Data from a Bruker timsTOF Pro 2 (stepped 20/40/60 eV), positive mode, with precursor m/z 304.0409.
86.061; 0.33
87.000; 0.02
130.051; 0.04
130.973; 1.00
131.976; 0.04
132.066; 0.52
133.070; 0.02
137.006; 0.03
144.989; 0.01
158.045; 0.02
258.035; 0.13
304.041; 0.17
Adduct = [M+H]+
Formula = C12H14ClNO4S
Groups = carboxylic acid; amide; morpholine; thiophene; aryl chloride
Smiles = O=C(O)C1CN(C(=O)CCc2ccc(Cl)s2)CCO1
